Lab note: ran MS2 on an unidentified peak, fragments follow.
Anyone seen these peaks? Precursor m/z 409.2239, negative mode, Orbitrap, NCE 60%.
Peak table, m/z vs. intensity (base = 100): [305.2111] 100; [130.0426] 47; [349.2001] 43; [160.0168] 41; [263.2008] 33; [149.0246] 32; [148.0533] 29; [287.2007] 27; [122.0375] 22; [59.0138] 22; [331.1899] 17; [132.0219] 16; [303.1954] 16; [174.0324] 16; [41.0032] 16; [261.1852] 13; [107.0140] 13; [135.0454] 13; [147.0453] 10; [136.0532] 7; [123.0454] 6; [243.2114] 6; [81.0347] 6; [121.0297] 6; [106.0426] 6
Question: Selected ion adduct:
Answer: [M-H]-
Question: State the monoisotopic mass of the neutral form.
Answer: 410.2305
Question: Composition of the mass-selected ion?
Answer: C22H33O7-
Question: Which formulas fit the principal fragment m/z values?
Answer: 287.2007 C19H27O2-, 263.2008 C17H27O2-, 160.0168 C9H4O3-, 149.0246 C8H5O3-, 148.0533 C9H8O2-
Question: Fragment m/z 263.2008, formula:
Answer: C17H27O2-
Question: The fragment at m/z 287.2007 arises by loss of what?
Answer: C3H6O5
Question: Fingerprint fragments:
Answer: 59.0138 = acetate or sugar cross-ring ion
Question: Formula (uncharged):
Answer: C22H34O7
Question: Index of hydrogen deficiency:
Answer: 6
Question: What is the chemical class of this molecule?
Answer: Fatty alcohols
Question: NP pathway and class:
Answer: Shikimates and Phenylpropanoids; Phenolic acids (C6-C1)
Question: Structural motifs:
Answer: carboxylic acid; ester; phenol; alcohol; benzene ring; long alkyl chain
Question: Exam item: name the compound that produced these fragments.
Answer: 2-[(2R,12S)-2-acetyloxy-12-hydroxytridecyl]-4,6-dihydroxybenzoic acid
Question: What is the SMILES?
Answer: c1c(O)cc(O)c(C(=O)O)c1CC(CCCCCCCCCC(C)O)OC(C)=O
